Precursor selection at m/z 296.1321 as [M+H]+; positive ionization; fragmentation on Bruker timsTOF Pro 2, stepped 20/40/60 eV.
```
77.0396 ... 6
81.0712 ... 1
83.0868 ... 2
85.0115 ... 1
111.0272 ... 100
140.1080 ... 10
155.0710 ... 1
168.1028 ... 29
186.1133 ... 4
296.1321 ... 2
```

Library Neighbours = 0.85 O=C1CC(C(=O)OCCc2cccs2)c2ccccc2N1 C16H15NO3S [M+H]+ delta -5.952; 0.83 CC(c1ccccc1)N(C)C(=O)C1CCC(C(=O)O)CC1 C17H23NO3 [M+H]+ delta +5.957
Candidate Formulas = C15H21NO3S (+2.1 ppm), C12H20ClF2N3O (-5.0 ppm), C13H18FN5S (-6.3 ppm), C12H25NO3S2 (-9.4 ppm); 20 CHNOPSFCl formulas within 10 ppm
Formula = C15H21NO3S
Fragments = 186.1133 C9H16NO3+, 168.1028 C9H14NO2+, 140.1080 C8H14NO+, 111.0272 C6H7S+, 77.0396 C6H5+
Smiles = CC(c1cccs1)N(C)C(=O)C1CCCC(C(=O)O)C1
